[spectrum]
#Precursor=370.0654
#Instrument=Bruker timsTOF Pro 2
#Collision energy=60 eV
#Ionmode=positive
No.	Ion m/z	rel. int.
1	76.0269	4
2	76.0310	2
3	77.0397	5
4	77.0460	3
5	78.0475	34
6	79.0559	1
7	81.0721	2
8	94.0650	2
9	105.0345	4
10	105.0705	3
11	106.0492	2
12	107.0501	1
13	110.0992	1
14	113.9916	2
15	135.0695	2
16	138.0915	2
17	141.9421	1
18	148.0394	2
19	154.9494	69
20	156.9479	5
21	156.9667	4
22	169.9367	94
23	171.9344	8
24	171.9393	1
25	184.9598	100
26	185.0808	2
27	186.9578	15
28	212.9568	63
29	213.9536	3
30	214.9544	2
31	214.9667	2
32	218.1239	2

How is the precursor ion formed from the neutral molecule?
[M+H]+
Deduce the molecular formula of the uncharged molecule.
C16H20BrNO4
What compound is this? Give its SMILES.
COc1ccc(Br)c(C(=O)N2CCCC(CCC(=O)O)C2)c1
Compound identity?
3-[1-(2-bromo-5-methoxybenzoyl)piperidin-3-yl]propanoic acid
